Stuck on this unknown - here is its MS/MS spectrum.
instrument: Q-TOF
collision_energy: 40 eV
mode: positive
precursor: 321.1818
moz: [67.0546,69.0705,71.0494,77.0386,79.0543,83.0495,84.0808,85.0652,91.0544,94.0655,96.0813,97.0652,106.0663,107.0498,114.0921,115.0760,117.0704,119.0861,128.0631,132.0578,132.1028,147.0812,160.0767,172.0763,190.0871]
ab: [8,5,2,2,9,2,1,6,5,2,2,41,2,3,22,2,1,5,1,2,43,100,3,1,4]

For [M+H]+ the neutral molecule weighs 321.1818 - 1.0073 = 320.1745.
Formula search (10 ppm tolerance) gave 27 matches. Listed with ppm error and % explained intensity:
C17H24N2O4 +2.9 ppm, 95%
C15H21FN6O -4.9 ppm, 81%
C10H21FN8O3 +7.7 ppm, 60%
C22H24O2 -9.7 ppm, 67%
The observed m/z 132.1028 matches C6H14NO2+, which is contained in C17H24N2O4 and absent from C15H21FN6O.
Taking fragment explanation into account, C17H24N2O4 ranks highest (+2.9 ppm; RDBE 7).
Sub-formulas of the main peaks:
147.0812 C10H11O+, loss of C7H14N2O3
132.1028 C6H14NO2+, loss of C11H11NO2
114.0921 C6H12NO+, loss of C11H13NO3
97.0652 C6H9O+, loss of C11H16N2O3
79.0543 C6H7+, loss of C11H18N2O4
Pretty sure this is O=C(NCCc1ccc2c(c1)CCO2)NCC1(CO)CCOC1 - formula checks out as C17H24N2O4.
